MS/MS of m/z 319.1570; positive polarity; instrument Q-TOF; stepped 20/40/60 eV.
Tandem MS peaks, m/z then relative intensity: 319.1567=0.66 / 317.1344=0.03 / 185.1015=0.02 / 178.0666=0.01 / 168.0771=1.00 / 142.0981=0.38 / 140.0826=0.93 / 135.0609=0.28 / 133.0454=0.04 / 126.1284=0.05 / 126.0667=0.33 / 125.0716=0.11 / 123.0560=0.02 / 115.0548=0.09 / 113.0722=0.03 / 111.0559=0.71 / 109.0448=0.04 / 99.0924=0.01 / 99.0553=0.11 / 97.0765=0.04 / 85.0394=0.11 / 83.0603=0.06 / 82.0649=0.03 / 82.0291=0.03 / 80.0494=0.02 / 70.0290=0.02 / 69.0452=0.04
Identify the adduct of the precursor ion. [M+H]+. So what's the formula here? C16H19FN4O2. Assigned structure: O=C1NCC2CN(C(=O)NC3CC3c3ccc(F)cc3)CCN12. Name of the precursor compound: N-[(1R,2S)-2-(4-fluorophenyl)cyclopropyl]-3-oxo-octahydroimidazo[1,5-a]pyrazine-7-carboxamide.
